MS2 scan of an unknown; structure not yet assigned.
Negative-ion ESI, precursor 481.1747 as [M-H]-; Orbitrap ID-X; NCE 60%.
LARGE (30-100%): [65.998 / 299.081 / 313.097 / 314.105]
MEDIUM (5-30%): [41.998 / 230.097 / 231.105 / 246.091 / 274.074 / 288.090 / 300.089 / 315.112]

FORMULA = C29H26N2O5
GROUPS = carboxylic acid; carbamate; benzene ring
SMILES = Cc1noc(-c2ccc(-c3ccc(C4(C(=O)O)CC4)cc3)cc2)c1NC(=O)OC(C)c1ccccc1
